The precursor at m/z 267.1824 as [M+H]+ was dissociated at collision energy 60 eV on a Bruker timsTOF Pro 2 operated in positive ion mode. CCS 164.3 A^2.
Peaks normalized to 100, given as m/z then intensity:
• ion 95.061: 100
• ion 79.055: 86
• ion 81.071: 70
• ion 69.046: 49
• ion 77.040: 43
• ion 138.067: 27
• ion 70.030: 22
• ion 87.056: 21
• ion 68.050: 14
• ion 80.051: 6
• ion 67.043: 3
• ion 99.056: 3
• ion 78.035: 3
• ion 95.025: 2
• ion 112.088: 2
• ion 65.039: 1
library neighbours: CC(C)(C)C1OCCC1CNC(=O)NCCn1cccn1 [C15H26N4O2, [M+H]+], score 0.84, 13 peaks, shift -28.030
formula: C13H22N4O2
fragments: 138.067 C6H8N3O+; 95.061 C5H7N2+; 87.056 C3H7N2O+; 81.071 C6H9+; 79.055 C6H7+; 77.040 C6H5+; 70.030 C3H4NO+; 69.046 C3H5N2+
groups: methoxy, urea, pyrazole
smiles: COCC1(CNC(=O)NCCn2cccn2)CCC1
